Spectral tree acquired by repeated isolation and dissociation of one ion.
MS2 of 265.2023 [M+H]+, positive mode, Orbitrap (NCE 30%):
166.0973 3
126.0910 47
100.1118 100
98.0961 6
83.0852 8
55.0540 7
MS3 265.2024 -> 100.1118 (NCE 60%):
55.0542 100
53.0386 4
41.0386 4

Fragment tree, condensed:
C14H25N4O+ -(C8H11N3O)-> C6H14N+
formula	C14H24N4O
smiles	Cc1[nH]ncc1CCCNC(=O)N1CCCCC1C
